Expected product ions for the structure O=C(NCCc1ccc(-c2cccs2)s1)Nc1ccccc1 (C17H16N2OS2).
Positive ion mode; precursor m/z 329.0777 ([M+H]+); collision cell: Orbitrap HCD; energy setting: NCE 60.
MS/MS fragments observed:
94.065[147] C6H8N+|97.011[63] C5H5S+|109.011[67] C6H5S+|109.076[115] C6H9N2+|115.054[98]|134.018[99]
147.026[174]|149.042[80]|159.026[90]|160.034[901]|181.014[50] C9H9S2+|193.014[999] C10H9S2+
